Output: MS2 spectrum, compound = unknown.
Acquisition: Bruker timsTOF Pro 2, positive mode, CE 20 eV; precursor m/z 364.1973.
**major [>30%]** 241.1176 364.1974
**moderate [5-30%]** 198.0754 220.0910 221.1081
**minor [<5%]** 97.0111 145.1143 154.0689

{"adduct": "[M+H]+", "formula": "C18H26FN5S", "groups": "tertiary amine, pyrrolidine, thiophene", "smiles": "CN(Cc1nnc(C2CC2)n1C)CC1CC(F)CN1Cc1cccs1"}
